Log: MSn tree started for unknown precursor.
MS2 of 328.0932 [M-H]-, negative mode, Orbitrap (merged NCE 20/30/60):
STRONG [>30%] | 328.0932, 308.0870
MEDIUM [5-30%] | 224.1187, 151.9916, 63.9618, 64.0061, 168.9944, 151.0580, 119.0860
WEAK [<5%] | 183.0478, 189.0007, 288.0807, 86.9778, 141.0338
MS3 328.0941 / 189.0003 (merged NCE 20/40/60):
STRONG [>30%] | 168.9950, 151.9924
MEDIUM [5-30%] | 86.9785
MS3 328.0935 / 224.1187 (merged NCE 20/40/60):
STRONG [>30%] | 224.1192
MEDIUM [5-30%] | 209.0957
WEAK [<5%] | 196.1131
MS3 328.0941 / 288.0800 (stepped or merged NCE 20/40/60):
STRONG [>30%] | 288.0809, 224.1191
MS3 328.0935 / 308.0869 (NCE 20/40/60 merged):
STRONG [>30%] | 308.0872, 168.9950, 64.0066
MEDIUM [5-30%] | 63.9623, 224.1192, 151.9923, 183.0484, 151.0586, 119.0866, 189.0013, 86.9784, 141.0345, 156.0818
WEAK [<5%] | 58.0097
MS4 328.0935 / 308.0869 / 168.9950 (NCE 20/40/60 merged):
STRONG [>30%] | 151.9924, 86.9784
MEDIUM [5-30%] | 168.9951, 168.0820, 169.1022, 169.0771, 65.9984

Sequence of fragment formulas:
C14H16F2N3O2S-, minus F2H2 gives C14H14N3O2S-
C14H16F2N3O2S-, minus FH gives C14H15FN3O2S-, minus C9H12F gives C5H3N3O2S-
Chemical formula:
C14H17F2N3O2S
Any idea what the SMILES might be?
c1(C)cc(C)c(S(=O)(=O)Nc2c(C(F)F)n[nH]c2C)c(C)c1
